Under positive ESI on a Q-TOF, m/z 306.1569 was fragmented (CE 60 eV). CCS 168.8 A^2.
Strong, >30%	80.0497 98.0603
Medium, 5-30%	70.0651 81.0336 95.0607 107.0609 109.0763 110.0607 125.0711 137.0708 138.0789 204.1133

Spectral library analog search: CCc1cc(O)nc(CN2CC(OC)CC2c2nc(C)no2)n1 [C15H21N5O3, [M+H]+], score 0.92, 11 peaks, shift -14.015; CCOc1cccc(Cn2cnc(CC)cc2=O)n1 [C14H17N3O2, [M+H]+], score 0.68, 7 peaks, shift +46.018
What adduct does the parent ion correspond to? [M+H]+
Which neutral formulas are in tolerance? C11H20FN5O4 (-1.0 ppm), C14H19N5O3 (+2.7 ppm), C13H24ClN3O3 (-3.3 ppm), C9H19F4N5O2 (+7.0 ppm), C13H23NO7 (+7.1 ppm); 19 CHNOPSFCl formulas within 10 ppm
Formula: C14H19N5O3
What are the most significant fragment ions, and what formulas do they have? 204.1133 C11H14N3O+, 137.0708 C7H9N2O+, 125.0711 C6H9N2O+, 109.0763 C6H9N2+, 107.0609 C6H7N2+, 98.0603 C5H8NO+, 80.0497 C5H6N+, 70.0651 C4H8N+
Structure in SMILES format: CCc1cc(O)nc(CN2CC(O)CC2c2nc(C)no2)n1
Name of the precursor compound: 6-ethyl-2-{[(2R,4R)-4-hydroxy-2-(3-methyl-1,2,4-oxadiazol-5-yl)pyrrolidin-1-yl]methyl}pyrimidin-4-ol
